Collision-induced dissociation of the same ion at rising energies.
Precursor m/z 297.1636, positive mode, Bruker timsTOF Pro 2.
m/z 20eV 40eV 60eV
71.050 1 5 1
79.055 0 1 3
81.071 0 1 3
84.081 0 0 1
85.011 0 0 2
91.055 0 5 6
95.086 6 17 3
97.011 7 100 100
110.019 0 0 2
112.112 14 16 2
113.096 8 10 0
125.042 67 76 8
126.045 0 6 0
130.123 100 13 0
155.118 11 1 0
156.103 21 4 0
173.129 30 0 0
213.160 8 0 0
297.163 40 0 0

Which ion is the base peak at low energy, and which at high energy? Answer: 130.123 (C7H16NO+) and 97.011 (C5H5S+), respectively.
Q: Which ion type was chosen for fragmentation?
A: [M+H]+
Q: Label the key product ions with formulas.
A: 173.129 C8H17N2O2+; 156.103 C8H14NO2+; 155.118 C8H15N2O+; 130.123 C7H16NO+; 125.042 C7H9S+; 113.096 C7H13O+; 112.112 C7H14N+; 97.011 C5H5S+
Q: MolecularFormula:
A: C15H24N2O2S
Q: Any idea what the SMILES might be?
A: CCC(NC(=O)N1CCCC1(CC)CO)c1cccs1
